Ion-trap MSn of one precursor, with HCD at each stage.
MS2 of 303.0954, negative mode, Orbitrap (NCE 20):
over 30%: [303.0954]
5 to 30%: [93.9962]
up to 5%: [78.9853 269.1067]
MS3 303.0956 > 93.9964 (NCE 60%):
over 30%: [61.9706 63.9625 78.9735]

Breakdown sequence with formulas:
C11H19N4O2S2- -(C10H15N3S)-> CH4NO2S-
Adduct	[M-H]-
Formula	C11H20N4O2S2
Smiles	CC(C)c1nsc(CN2CCC(NS(C)(=O)=O)C2)n1
